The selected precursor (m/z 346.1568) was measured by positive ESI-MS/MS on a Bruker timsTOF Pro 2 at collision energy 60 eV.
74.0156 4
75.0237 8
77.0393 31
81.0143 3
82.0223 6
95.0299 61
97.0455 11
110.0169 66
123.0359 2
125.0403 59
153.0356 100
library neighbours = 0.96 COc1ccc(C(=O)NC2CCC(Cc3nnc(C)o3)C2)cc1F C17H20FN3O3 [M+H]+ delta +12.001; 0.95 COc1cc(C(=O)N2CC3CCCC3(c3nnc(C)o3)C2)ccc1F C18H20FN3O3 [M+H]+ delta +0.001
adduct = [M+H]+
candidate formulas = C18H20FN3O3 (+1.9 ppm), C15H24ClF4NO (+3.7 ppm), C14H26ClF2NO4 (-6.7 ppm), C15H21F6NO (-9.3 ppm); 59 CHNOPSFCl formulas within 10 ppm
formula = C18H20FN3O3
fragments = 153.0356 C8H6FO2+, 125.0403 C7H6FO+, 95.0299 C6H4F+
name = 2-[(3aR,6aR)-2-(2-fluoro-3-methoxybenzoyl)-octahydrocyclopenta[c]pyrrol-3a-yl]-5-methyl-1,3,4-oxadiazole
smiles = COc1cccc(C(=O)N2CC3CCCC3(c3nnc(C)o3)C2)c1F
